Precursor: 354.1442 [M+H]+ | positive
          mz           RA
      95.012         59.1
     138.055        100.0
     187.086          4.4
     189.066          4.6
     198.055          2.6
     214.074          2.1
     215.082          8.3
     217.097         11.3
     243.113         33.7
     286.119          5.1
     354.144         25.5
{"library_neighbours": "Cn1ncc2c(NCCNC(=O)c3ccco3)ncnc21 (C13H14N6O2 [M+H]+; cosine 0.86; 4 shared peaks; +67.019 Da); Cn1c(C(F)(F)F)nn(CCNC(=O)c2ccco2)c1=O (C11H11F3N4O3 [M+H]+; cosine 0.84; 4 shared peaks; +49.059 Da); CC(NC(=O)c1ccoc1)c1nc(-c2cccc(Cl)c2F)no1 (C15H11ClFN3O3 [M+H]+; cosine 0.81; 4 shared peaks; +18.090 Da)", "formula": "C19H19N3O4", "fragments": "243.113 C14H15N2O2+; 138.055 C7H8NO2+; 95.012 C5H3O2+", "smiles": "C(CNC(=O)c1ccco1)n1nc(-c2ccc(OCC)cc2)ccc1=O", "instrument": "Orbitrap ID-X", "collision_energy": "NCE 20/30/60 merged"}
